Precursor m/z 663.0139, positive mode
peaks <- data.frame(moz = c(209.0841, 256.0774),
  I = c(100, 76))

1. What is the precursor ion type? [M+H]+
2. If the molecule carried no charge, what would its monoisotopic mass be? 662.0063
3. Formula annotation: C25H14BrF11N2O2
4. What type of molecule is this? Anilides
5. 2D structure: CN(C(=O)c1ccccc1)c1cccc(C(=O)Nc2c(Br)cc(C(F)(C(F)(F)F)C(F)(F)F)cc2C(F)(F)F)c1F
6. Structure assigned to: broflanilide
7. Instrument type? Orbitrap ID-X
8. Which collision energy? merged NCE 20/30/60
